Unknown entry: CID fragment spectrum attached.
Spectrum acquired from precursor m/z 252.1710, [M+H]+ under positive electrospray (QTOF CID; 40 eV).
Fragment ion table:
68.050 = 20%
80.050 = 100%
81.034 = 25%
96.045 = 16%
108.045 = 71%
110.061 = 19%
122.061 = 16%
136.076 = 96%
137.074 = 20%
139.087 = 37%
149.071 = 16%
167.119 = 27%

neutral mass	251.1634
fragments	167.119 C9H15N2O+, 139.087 C7H11N2O+, 136.076 C8H10NO+, 108.045 C6H6NO+, 80.050 C5H6N+
formula	C13H21N3O2
groups	alcohol; secondary amine; tertiary amine; pyridine; pyrrolidine
smiles	CCOc1cccc(CN(C)C2CNCC2O)n1
